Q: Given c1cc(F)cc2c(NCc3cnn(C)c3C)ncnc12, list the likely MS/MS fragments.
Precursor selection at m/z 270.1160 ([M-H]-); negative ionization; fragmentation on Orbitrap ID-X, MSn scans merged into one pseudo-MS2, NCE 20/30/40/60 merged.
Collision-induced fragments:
- 41.0144 (7);
- 64.0192 (4) C4H2N-;
- 74.0036 (2) C5N-;
- 88.0193 (5);
- 115.0302 (7);
- 135.0364 (61);
- 162.0471 (100) C8H5FN3-;
- 270.1153 (9) C14H13FN5-
